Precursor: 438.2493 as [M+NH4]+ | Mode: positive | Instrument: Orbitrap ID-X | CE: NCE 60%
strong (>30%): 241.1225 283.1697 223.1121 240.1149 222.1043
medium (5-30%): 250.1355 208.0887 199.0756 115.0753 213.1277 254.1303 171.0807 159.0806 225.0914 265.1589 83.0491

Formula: C23H32O7
Smiles: CC(C)c1cc(O)c2c(c1)C(O)C(OC(C)=O)C1C(C)(C(=O)OC)CCC(O)C21C
Name: Methyl 6-(acetyloxy)-1,7,11-trihydroxyabieta-8(14),9(11),12-trien-18-oate
